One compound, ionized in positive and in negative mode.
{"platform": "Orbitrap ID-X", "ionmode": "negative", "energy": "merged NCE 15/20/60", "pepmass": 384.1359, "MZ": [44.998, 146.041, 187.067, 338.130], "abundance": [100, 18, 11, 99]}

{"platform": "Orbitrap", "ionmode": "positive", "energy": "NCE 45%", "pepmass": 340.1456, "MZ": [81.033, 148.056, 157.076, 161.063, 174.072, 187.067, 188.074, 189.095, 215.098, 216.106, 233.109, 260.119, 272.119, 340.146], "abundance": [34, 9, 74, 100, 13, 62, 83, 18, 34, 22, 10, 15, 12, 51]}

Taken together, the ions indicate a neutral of 339.1377 from 384.1359 as [M+HCOO]-, 339.1383 from 340.1456 as [M+H]+.
Molecular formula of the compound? C19H18FN3O2. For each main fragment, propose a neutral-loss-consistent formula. from the [M+H]+ precursor, 215.098 C13H12FN2+, 188.074 C11H9FN2+, 187.067 C11H8FN2+, 157.076 C10H9N2+, 81.033 C5H5O+. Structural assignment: C1CCC(C(=O)NCc2ccco2)N1c1ccnc2c(F)cccc12.
